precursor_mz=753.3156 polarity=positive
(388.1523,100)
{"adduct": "[2M+Na]+", "neutral_mass": "365.1627", "formula": "C22H23NO4", "fragments": "388.1523 C22H23NNaO4+", "instrument": "Bruker timsTOF Pro 2", "collision_energy": "60 eV", "ccs": "274.0"}
